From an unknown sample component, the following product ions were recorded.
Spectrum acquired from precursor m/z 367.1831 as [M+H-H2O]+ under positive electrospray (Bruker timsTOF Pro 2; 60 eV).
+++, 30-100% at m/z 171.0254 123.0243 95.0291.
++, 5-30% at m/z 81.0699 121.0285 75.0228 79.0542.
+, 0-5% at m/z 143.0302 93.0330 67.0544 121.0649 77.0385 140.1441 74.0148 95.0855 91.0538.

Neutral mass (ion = [M+H-H2O]+): 367.1831 + 17.0033 = 384.1864 Da.
formula_candidates=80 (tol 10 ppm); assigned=C19H26F2N2O4; error=+0.8 ppm; rdbe=7
Major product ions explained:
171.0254 C8H5F2O2+, loss of C11H20N2O
123.0243 C7H4FO+, loss of C12H21FN2O2
121.0285 C7H5O2+, loss of C12H20F2N2O
95.0291 C6H4F+, loss of C13H21FN2O3
81.0699 C6H9+, loss of C13H16F2N2O3
79.0542 C6H7+, loss of C13H18F2N2O3
75.0228 C6H3+, loss of C13H22F2N2O3
We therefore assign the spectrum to CC(O)(CNC(=O)CNC(=O)c1ccccc1OC(F)F)C1CCCCC1, a compound of formula C19H26F2N2O4.
